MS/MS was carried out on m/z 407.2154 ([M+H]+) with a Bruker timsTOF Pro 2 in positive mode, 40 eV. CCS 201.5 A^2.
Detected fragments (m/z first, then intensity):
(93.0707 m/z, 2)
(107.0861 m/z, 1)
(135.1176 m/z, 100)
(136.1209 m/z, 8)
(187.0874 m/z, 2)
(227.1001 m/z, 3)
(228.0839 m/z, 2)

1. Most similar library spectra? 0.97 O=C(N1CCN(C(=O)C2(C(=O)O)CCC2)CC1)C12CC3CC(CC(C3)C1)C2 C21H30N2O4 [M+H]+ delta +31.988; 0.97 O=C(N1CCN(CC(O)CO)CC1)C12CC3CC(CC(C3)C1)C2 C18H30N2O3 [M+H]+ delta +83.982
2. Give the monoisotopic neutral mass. 406.2068
3. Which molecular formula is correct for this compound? C22H28F2N2O3
4. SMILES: O=C(CCCNC(=O)C12CC3CC(CC(C3)C1)C2)Nc1ccccc1OC(F)F
